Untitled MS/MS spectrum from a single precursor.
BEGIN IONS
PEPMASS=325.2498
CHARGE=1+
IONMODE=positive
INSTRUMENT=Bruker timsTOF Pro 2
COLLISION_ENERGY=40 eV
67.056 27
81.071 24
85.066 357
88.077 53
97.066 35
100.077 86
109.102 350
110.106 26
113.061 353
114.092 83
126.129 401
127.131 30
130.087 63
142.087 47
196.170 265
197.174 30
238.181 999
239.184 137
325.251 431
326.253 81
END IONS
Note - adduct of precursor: [M+H]+. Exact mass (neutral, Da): 324.2413. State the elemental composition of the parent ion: C18H33N2O3+. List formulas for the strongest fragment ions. 238.181 C14H24NO2+; 126.129 C8H16N+; 113.061 C6H9O2+; 109.102 C8H13+; 85.066 C5H9O+. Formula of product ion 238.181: C14H24NO2+. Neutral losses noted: C4H9NO (morpholine) to 238.181. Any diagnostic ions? 100.077 = methylene-morpholinium. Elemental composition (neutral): C18H32N2O3. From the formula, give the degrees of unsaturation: 4. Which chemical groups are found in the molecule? amide, tertiary amine, morpholine. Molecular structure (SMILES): O=C(NCC1(CN2CCOCC2)CCCCC1)C1CCOCC1.
